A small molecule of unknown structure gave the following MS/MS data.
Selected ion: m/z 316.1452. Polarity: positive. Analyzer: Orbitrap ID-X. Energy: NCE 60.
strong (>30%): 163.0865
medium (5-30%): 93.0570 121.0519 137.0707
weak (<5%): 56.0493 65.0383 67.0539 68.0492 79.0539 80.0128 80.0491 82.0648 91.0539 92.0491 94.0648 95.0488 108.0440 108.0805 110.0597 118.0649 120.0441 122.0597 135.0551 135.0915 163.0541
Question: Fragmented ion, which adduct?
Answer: [M+H]+
Question: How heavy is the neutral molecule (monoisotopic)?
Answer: 315.1383
Question: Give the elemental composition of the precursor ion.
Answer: C17H19FN3O2+
Question: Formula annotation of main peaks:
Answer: 163.0865 C9H11N2O+; 137.0707 C7H9N2O+; 121.0519 C7H7NO+; 120.0441 C7H6NO+
Question: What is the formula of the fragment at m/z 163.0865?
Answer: C9H11N2O+
Question: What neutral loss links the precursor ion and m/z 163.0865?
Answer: C8H8FNO
Question: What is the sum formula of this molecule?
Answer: C17H18FN3O2
Question: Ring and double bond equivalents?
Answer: 10
Question: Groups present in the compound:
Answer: amide; benzene ring; aryl fluoride
Question: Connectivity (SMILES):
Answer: CC(C(=O)NCc1ccccc1F)n1nc(C2CC2)ccc1=O
